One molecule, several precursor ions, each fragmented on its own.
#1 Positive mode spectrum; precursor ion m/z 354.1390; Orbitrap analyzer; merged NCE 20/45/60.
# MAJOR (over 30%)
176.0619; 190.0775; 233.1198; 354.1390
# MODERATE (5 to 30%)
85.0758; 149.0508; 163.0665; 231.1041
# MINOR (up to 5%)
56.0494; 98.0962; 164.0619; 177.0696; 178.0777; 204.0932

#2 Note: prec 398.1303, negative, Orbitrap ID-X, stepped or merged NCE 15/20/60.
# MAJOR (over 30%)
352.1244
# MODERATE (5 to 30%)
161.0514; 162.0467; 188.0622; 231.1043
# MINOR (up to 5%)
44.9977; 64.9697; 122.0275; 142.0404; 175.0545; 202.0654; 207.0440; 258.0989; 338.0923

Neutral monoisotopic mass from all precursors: 353.1317 from 354.1390 as [M+H]+, 353.1321 from 398.1303 as [M+HCOO]-.
{"formula": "C15H20FN5O2S", "fragments": "from the [M+HCOO]- precursor, 352.1244 C15H19FN5O2S-; 175.0545 C6H11N2O2S-", "smiles": "CC(C)NS(=O)(=O)N1CCN(c2ncnc3c(F)cccc23)CC1"}
